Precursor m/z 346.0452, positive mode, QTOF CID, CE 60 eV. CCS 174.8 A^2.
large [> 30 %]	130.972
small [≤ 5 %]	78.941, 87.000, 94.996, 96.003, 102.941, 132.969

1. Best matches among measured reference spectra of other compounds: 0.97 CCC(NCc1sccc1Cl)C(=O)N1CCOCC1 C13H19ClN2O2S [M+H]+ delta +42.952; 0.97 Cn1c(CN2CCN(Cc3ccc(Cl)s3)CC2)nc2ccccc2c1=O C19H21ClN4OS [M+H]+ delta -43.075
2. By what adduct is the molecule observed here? [M+H]+
3. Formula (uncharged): C13H16ClN3O2S2
4. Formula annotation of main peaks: 130.972 C5H4ClS+
5. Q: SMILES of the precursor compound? Cn1cc(C2CS(=O)(=O)CCN2Cc2sccc2Cl)cn1
